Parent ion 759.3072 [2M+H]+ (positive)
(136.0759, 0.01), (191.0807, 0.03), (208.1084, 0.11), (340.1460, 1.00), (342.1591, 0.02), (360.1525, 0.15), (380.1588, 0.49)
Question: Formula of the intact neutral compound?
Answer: C19H20F3N3O2
Question: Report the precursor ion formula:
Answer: C38H41F6N6O4+
Question: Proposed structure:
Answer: CNC(=O)c1ccc(CNC(=O)NC(C)c2ccc(C(F)(F)F)cc2)cc1
Question: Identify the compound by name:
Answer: N-methyl-4-[({[(1R)-1-[4-(trifluoromethyl)phenyl]ethyl]carbamoyl}amino)methyl]benzamide
Question: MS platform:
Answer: Bruker timsTOF Pro 2
Question: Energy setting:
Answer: 40 eV
Question: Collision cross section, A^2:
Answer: 247.9
